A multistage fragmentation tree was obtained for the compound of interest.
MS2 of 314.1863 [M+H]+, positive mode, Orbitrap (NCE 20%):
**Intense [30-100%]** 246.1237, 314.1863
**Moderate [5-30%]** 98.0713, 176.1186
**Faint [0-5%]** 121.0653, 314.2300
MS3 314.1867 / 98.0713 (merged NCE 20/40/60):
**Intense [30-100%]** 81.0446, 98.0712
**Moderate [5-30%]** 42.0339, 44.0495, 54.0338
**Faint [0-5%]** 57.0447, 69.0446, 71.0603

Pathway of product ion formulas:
C18H24N3O2+, minus C14H16O2 gives C4H8N3+
1. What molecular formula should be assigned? C18H23N3O2
2. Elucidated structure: c1ccc(OC)cc1CC(=O)Nc1cnn(C2CCCC2)c1C
